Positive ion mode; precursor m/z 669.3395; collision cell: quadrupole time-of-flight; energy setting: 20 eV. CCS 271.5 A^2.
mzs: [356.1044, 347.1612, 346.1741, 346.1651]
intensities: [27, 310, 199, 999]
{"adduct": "[2M+Na]+", "formula": "C18H21N5O"}
